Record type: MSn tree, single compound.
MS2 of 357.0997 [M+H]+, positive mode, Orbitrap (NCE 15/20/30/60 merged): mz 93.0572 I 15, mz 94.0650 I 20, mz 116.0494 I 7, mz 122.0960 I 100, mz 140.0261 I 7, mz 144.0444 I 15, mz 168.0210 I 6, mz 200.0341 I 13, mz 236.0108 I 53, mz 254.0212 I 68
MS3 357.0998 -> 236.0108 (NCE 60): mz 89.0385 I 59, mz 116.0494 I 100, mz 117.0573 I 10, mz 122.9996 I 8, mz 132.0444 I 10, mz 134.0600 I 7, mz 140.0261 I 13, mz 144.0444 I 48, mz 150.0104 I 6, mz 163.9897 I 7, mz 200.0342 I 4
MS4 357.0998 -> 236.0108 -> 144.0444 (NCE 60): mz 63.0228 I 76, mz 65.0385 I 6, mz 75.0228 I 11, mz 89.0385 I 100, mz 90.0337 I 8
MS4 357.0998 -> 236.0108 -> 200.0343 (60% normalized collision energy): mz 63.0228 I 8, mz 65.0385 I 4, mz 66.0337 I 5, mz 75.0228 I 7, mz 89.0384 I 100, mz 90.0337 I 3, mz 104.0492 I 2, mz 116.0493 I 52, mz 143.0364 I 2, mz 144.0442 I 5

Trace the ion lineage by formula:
C19H18ClN2O3+ -(C8H11N)-> C11H7ClNO3+ -(C2HClO2)-> C9H6NO+
C19H18ClN2O3+ -(C8H11N)-> C11H7ClNO3+ -(ClH)-> C11H6NO3+
{"formula": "C19H17ClN2O3", "class": "Anilides", "smiles": "CCN(C(=O)c1c(O)c2c(Cl)cccc2n(C)c1=O)c1ccccc1", "name": "Laquinimod"}
